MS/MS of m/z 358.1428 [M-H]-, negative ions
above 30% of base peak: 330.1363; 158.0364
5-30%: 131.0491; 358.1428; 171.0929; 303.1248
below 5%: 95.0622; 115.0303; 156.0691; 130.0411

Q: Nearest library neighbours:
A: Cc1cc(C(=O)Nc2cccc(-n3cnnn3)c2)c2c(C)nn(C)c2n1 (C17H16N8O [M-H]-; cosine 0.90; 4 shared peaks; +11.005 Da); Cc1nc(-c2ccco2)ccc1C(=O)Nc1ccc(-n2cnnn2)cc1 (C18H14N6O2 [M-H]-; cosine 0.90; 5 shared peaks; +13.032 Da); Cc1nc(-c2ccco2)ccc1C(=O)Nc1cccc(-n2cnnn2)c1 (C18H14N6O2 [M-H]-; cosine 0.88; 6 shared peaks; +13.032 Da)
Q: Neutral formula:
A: C19H17N7O
Q: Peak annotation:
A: 171.0929 C11H11N2-; 95.0622 C5H7N2-
Q: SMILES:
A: Cc1cc(C)n(-c2ccc(C(=O)Nc3ccc(-n4cnnn4)cc3)cc2)n1
Q: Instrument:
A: Bruker timsTOF Pro 2
Q: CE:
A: stepped 20/40/60 eV
Q: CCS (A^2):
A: 198.9
